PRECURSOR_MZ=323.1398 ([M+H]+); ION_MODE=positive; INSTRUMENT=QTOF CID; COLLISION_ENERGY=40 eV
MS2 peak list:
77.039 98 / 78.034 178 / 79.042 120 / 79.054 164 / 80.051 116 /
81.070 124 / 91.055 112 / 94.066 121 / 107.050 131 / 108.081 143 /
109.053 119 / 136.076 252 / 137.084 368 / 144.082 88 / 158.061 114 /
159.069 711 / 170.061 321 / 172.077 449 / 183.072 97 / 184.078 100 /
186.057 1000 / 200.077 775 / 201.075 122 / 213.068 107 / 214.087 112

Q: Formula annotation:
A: C19H18N2O3
Q: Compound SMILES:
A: c1ccc(Oc2ccc(OCc3noc4c3CCCC4)cc2)nc1
Q: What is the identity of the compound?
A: 3-{[4-(pyridin-2-yloxy)phenoxy]methyl}-4,5,6,7-tetrahydro-1,2-benzoxazole
